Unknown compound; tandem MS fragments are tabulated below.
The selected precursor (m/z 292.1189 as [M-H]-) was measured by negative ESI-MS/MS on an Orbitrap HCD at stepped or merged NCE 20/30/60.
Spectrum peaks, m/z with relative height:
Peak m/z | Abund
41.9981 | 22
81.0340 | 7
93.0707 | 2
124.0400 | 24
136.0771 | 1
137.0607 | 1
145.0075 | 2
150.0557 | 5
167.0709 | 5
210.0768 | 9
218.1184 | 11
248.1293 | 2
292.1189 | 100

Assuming [M-H]-, subtracting the adduct gives 292.1189 + 1.0073 = 293.1262 Da for the neutral.
Within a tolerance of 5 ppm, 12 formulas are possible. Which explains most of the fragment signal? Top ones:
C15H19NO5 -0.5 ppm, 97%
C8H19N7O3S -2.8 ppm, 95%
C9H20N5O4P +3.0 ppm, 96%
C8H16FN7O4 +4.8 ppm, 96%
Best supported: C15H19NO5, mass error -0.5 ppm, RDBE 7.
Assign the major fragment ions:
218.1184 C13H16NO2-, loss of C2H2O3
210.0768 C10H12NO4-, loss of C5H6O
167.0709 C9H11O3-, loss of C6H7NO2
150.0557 C8H8NO2-, loss of C7H10O3
124.0400 C6H6NO2-, loss of C9H12O3
81.0340 C5H5O-, loss of C10H13NO4
41.9981 CNO-, loss of C14H18O4; cyanate
Cleavage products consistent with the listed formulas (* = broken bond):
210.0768 *C(=O)NC1CCOC2(C1)CC(C(=O)O)C2
167.0709 *C1CCOC2(C1)CC(C(=O)O)C2
124.0400 *NC(=O)c1cc(C)co1
81.0340 *c1cc(C)co1
Answer: C15H19NO5, Cc1coc(C(=O)NC2CCOC3(C2)CC(C(=O)O)C3)c1
